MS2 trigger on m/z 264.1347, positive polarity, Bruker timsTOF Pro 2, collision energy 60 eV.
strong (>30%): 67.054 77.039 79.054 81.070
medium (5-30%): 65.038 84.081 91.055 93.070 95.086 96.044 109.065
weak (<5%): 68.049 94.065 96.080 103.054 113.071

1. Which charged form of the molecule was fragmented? [M+H]+
2. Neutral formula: C13H17N3O3
3. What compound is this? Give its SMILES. o1nc(CN2C(=O)CC3(CCCC3)NC2=O)cc1C
4. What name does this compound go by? 8-[(5-methyl-1,2-oxazol-3-yl)methyl]-6,8-diazaspiro[4.5]decane-7,9-dione
